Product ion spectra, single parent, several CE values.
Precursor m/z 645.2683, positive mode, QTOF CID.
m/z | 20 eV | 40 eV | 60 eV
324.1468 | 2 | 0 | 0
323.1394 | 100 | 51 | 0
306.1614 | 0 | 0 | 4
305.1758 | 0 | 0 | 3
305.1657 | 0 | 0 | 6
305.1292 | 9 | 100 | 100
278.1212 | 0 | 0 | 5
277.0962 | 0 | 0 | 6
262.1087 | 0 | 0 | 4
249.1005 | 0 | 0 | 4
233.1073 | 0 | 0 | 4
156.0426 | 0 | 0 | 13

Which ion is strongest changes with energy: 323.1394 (C19H19N2O3+) at the low end, 305.1292 (C19H17N2O2+) at the high end.
ADDUCT	[2M+H]+
FRAGMENTS	323.1394 C19H19N2O3+, 305.1292 C19H17N2O2+, 156.0426 C10H6NO+
FORMULA	C19H18N2O3
SMILES	CCOc1ccc(NC(=O)c2cncc3ccccc23)cc1CO
